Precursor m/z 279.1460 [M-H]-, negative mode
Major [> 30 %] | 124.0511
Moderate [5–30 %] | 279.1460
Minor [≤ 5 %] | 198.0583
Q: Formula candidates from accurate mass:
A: C11H22F2N4S (-0.2 ppm), C13H28O2S2 (+0.7 ppm), C13H20N4O3 (-0.9 ppm), C8H21ClN8O (+2.1 ppm), C12H24O7 (+3.8 ppm)
Q: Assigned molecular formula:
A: C13H20N4O3
Q: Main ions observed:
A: 124.0511 C5H6N3O-
Q: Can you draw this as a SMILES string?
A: C1C(NC(=O)Nc2ccnc(OC)n2)CCOC1(C)C
Q: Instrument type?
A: Orbitrap ID-X
Q: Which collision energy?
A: 20% (normalized)
